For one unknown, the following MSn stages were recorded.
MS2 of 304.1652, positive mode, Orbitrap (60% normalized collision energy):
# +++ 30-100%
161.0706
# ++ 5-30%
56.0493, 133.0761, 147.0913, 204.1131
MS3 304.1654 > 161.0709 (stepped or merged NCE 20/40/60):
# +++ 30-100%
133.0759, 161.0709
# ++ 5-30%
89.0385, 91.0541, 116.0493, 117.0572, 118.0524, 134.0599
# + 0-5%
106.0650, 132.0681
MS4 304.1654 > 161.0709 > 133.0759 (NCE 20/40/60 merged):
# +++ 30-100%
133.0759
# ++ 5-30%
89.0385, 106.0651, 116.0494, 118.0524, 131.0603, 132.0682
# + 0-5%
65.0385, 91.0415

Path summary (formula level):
C16H22N3O3+ -(C7H13NO2)-> C9H9N2O+ -(CO)-> C8H9N2+
{"adduct": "[M+H]+", "formula": "C16H21N3O3", "smiles": "CC(C)(C)OC(=O)N1CCC2(CC1)C(=O)Nc1ncccc12"}
